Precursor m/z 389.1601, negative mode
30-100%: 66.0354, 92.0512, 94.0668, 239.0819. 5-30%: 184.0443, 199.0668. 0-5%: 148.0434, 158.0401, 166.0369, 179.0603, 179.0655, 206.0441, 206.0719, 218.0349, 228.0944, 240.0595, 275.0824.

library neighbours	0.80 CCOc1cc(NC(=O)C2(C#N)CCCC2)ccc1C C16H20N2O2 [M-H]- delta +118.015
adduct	[M-H]-
neutral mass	390.1667
formula	C20H21F3N4O
smiles	Cc1cc(C)n(-c2ccc(CNC(=O)C3(C#N)CCCC3)c(C(F)(F)F)c2)n1
name	1-cyano-N-{[4-(3,5-dimethyl-1H-pyrazol-1-yl)-2-(trifluoromethyl)phenyl]methyl}cyclopentane-1-carboxamide
instrument	Bruker timsTOF Pro 2
collision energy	60 eV
ccs	201.3
